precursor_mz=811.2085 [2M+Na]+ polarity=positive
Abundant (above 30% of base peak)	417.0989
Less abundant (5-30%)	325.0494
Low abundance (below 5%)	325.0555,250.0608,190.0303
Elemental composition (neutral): C20H18N4O3S
Peak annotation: 417.0989 C20H18N4NaO3S+
What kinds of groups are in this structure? amide, pyridine, thiophene
Proposed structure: O=C(Nc1ncccc1OCc1ccncc1)c1ccc(NC(=O)C2CC2)s1
MS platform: Bruker timsTOF Pro 2
Energy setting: 40 eV
Collision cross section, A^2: 281.3
